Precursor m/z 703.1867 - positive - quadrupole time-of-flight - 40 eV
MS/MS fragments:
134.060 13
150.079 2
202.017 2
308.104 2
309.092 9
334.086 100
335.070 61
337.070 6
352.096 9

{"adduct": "[2M+H]+", "neutral_mass": "351.0889", "precursor_ion": "C30H35N6O10S2+", "fragments": "134.060 C8H8NO+", "formula": "C15H17N3O5S", "rdbe": "9", "groups": "carboxylic acid, amide, aniline nitrogen, sulfonamide, benzene ring", "smiles": "c1cc(C(N)=O)ccc1N(C)S(=O)(=O)c1cc(C(=O)O)n(CC)c1"}
